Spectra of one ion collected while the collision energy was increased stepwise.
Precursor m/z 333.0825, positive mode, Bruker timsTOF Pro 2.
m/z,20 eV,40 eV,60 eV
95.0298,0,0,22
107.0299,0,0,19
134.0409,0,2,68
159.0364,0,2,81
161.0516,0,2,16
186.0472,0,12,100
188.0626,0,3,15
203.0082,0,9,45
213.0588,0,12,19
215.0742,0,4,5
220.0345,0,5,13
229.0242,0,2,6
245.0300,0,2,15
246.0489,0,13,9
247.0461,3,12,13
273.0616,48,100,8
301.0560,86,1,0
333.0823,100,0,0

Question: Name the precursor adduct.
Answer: [M+H]+
Question: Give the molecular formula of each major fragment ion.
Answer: 301.0560 C14H10FN4OS+, 273.0616 C13H10FN4S+, 247.0461 C11H8FN4S+, 245.0300 C11H6FN4S+, 213.0588 C11H6FN4+, 95.0298 C6H4F+
Question: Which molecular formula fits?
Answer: C15H13FN4O2S
Question: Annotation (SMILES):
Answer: COC(=O)C(C)Sc1ncnc2c1cnn2-c1ccc(F)cc1
